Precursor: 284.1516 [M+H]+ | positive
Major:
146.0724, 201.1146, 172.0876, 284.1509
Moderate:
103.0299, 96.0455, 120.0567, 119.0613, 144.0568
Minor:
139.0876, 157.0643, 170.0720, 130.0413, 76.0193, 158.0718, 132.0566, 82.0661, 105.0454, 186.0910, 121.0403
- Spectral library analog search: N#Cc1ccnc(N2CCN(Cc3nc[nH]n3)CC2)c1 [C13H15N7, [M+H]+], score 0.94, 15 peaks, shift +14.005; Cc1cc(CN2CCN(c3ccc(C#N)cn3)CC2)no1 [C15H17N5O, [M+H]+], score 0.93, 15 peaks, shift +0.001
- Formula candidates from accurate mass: C12H26FNOS2 (+1.2 ppm), C13H22N3O2P (-2.3 ppm), C15H17N5O (+3.6 ppm), C11H23ClFN3O2 (-6.9 ppm); 18 CHNOPSFCl formulas within 10 ppm
- Suggest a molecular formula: C15H17N5O
- Structure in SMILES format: Cc1cc(CN2CCN(c3ccc(C#N)cn3)CC2)on1
- What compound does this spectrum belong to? 6-{4-[(3-methyl-1,2-oxazol-5-yl)methyl]piperazin-1-yl}pyridine-3-carbonitrile
- Which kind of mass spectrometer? Bruker timsTOF Pro 2
- Energy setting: 20/40/60 eV combined
